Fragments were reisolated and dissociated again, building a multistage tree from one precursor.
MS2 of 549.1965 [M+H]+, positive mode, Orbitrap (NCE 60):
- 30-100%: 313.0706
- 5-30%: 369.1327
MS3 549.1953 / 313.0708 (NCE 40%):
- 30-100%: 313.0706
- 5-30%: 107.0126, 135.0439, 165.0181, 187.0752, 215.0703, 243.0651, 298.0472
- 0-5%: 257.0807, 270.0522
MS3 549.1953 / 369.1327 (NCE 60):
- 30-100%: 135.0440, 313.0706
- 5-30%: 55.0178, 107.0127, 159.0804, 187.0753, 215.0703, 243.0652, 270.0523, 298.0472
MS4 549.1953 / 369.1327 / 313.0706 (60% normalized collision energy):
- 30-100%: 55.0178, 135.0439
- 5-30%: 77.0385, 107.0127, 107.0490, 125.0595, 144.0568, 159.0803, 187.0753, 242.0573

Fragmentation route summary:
C27H33O12+, minus C10H20O6 gives C17H13O6+
C27H33O12+, minus C6H12O6 gives C21H21O6+, minus C4H8 gives C17H13O6+
Write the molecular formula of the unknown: C27H32O12. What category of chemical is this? Phenylpropanoids and polyketides > Flavonoids. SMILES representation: COc1ccc(-c2oc3c(CCC(C)(C)O)c(OC4OC(CO)C(O)C(O)C4O)cc(O)c3c(=O)c2O)cc1. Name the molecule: Maohuoside A.
